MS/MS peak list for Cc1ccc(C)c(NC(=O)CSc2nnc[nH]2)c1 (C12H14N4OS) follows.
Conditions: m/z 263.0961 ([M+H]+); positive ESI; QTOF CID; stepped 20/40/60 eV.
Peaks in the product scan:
Big peaks (> 30 %): 114.012 [C3H4N3S+]	142.007 [C4H4N3OS+]	122.097 [C8H12N+]
Mid-size peaks (5–30 %): 245.085 [C12H13N4S+]	70.040 [C2H4N3+]	105.070 [C8H9+]	160.076 [C10H10NO+]	132.081 [C9H10N+]	263.096 [C12H15N4OS+]	107.073 [C7H9N+]	77.038 [C6H5+]	79.054	117.057 [C8H7N+]
Small peaks (≤ 5 %): 145.089 [C10H11N+]	144.002
